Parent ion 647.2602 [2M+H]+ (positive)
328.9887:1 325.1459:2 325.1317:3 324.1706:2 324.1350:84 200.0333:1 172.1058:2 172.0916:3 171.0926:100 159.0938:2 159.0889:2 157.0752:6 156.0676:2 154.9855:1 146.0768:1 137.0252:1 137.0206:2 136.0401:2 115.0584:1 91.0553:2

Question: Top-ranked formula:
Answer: C18H17N3O3
Question: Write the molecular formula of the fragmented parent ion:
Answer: C36H35N6O6+
Question: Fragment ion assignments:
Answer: 171.0926 C11H11N2+
Question: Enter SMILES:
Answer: c1(C(=O)NCc2cccc(-c3cnn(C)c3)c2)cc(O)cc(O)c1
Question: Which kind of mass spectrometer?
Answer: Bruker timsTOF Pro 2
Question: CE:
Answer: 60 eV
Question: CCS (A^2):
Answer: 243.0
